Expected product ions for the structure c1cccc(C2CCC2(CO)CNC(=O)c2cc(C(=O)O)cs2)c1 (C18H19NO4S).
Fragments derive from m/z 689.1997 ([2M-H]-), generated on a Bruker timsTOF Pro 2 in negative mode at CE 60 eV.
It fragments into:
**dominant (>30%)** 300.1063
**intermediate (5-30%)** 126.0019,159.0820,196.0435
**minor (<5%)** 94.0289,216.1028
Ion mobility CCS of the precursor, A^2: 268.5
